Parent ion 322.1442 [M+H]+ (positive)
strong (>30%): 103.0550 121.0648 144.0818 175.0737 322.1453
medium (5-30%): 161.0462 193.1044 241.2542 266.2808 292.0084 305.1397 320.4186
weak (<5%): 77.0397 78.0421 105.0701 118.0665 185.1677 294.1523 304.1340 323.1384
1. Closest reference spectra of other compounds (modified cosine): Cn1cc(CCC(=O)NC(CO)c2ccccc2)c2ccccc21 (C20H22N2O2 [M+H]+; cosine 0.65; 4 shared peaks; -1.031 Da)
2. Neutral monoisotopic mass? 321.1365
3. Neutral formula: C20H19NO3
4. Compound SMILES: Cc1ccc(C)c(NC(=O)c2cc(=O)c3cc(C)cc(C)c3o2)c1
5. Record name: N-(2,5-dimethylphenyl)-6,8-dimethyl-4-oxo-4H-chromene-2-carboxamide
6. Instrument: Bruker timsTOF Pro 2
7. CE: 20/40/60 eV combined
8. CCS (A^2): 173.4
